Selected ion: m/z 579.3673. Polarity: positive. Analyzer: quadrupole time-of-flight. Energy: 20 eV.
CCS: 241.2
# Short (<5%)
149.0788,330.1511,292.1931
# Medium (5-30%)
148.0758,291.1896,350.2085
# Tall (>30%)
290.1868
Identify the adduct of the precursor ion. [2M+H]+. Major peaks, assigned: 290.1868 C16H24N3O2+, 148.0758 C9H10NO+. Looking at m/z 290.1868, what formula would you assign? C16H24N3O2+. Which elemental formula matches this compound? C16H23N3O2. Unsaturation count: 7. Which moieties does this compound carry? amide; tertiary amine; aniline nitrogen; benzene ring; piperazine; morpholine. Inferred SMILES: CN(C)c1ccc(C(=O)N2CCN3CCOCC3C2)cc1.
